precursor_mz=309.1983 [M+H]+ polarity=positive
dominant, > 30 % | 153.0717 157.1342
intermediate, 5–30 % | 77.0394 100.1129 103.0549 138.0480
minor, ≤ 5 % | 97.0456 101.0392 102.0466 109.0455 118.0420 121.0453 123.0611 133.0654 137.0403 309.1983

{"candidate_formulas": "C10H25FN8S (+1.1 ppm), C17H25FN2O2 (+3.3 ppm), C12H23F3N6 (-8.5 ppm); 18 CHNOPSFCl formulas within 10 ppm", "formula": "C17H25FN2O2", "diagnostic_ions": "109.0455 = fluorobenzyl", "groups": "amide, methoxy, secondary amine, benzene ring, piperidine, aryl fluoride", "smiles": "COc1cccc(F)c1C(C)NCC(=O)N1CCCC(C)C1", "instrument": "Bruker timsTOF Pro 2", "collision_energy": "20/40/60 eV combined", "ccs": "175.5"}
